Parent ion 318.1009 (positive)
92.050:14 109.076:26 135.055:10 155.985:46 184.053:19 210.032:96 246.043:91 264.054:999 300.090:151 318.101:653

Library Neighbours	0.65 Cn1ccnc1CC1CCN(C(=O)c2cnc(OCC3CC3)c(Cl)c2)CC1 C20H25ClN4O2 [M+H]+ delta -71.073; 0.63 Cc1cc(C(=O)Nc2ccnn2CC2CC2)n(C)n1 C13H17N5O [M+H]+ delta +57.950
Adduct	[M+H]+
Formula	C16H16ClN3O2
Smiles	Cc1ccnc(NC(=O)c2cnc(OCC3CC3)c(Cl)c2)c1
Instrument	Bruker timsTOF Pro 2
Collision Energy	20 eV
Ccs	181.1
